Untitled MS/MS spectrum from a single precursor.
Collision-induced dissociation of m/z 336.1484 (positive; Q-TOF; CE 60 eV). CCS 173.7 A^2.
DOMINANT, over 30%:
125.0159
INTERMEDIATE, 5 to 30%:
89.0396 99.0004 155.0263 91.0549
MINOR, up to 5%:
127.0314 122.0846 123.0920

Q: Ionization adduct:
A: [M+H]+
Q: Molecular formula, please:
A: C17H22ClN3O2
Q: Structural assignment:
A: COc1cccc(Cl)c1CNCC1CCOC1c1ccnn1C
Q: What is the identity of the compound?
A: [(2-chloro-6-methoxyphenyl)methyl]({[(2R,3S)-2-(1-methyl-1H-pyrazol-5-yl)oxolan-3-yl]methyl})amine
